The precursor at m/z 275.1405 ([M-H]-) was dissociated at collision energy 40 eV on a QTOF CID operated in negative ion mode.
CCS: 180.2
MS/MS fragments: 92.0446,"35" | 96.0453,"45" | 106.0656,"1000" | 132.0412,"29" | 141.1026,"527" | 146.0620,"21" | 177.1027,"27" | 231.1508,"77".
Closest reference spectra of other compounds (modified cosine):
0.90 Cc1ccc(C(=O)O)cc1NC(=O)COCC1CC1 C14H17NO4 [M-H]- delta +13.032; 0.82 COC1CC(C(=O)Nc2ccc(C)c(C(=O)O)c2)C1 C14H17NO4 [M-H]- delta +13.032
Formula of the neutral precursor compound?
C15H20N2O3
Which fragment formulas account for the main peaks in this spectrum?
231.1508 C14H19N2O-, 141.1026 C7H13N2O-, 106.0656 C7H8N-, 96.0453 C5H6NO-
What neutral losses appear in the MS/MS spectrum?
CO2 (carbon dioxide) to 231.1508
What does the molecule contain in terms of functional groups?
carboxylic acid, amide, tertiary amine, benzene ring
Canonical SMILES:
Cc1cc(NC(=O)CN(C)C2CCC2)cc(C(=O)O)c1
